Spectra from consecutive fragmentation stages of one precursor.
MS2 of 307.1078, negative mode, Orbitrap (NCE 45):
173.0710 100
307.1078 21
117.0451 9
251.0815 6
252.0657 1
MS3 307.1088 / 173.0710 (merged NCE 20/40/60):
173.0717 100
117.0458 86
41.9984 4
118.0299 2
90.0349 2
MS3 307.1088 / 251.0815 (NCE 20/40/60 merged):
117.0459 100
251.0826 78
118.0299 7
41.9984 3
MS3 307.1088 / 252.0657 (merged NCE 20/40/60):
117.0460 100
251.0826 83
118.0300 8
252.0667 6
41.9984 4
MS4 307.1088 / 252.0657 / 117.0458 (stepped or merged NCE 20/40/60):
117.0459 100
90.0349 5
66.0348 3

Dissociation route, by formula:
C18H15N2O3-, minus C3H4O gives C15H11N2O2-
C18H15N2O3-, minus C3H5N gives C15H10NO3-
adduct	[M-H]-
formula	C18H16N2O3
smiles	CCC(=O)Nc1ccc(-c2nc3c(C)cccc3c(=O)o2)cc1
